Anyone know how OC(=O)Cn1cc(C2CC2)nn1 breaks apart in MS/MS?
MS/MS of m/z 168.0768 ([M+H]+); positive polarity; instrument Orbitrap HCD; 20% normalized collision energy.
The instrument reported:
MZ = 58.028, rel_int = 101
MZ = 67.054, rel_int = 57
MZ = 86.023, rel_int = 25
MZ = 94.065, rel_int = 150
MZ = 96.044, rel_int = 22
MZ = 110.071, rel_int = 21, id = C5H8N3+
MZ = 168.077, rel_int = 999, id = C7H10N3O2+
